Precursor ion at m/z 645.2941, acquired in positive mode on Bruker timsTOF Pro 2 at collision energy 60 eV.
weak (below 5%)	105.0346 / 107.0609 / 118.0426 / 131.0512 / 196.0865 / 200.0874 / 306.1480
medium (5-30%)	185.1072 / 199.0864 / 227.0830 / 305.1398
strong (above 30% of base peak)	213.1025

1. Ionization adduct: [2M+H]+
2. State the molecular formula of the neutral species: C18H18N4O2
3. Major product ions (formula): 227.0830 C13H11N2O2+; 213.1025 C13H13N2O+; 185.1072 C12H13N2+
4. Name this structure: 4-[(3,5-dimethyl-1H-pyrazol-1-yl)methyl]-N-(4-hydroxypyridin-3-yl)benzamide
5. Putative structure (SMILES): Cc1cc(C)n(Cc2ccc(C(=O)Nc3cnccc3O)cc2)n1
